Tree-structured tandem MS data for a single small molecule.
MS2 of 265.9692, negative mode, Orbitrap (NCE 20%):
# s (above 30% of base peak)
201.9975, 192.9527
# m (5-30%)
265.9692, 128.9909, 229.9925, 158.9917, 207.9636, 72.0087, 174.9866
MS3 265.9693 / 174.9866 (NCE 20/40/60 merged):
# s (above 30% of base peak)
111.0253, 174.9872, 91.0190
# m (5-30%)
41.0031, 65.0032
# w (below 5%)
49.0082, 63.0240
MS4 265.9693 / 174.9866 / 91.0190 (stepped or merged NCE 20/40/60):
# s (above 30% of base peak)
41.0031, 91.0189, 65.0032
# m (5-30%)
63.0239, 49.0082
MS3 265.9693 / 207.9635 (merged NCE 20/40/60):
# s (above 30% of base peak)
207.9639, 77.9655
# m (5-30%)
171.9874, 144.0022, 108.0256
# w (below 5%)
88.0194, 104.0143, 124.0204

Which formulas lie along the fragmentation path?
C8H6ClFNO4S-, minus C2H2O2 gives C6H4ClFNO2S-
adduct	[M-H]-
formula	C8H7ClFNO4S
smiles	O=S(=O)(NCC(=O)O)c1ccc(F)cc1Cl
